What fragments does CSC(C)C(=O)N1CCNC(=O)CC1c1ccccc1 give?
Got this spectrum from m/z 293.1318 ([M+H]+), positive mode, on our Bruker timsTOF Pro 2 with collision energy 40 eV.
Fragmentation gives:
strong [30-100%]: 103.0552 [C8H7+]	131.0499 [C9H7O+] | medium [5-30%]: 75.0277 [C3H7S+]	77.0400 [C6H5+]	87.0564 [C3H7N2O+]	146.0647 [C6H12NOS+]	174.0923 [C11H12NO+] | weak [0-5%]: 86.0612 [C4H8NO+]	145.0799 [C6H13N2S+]	173.1080 [C11H13N2+]
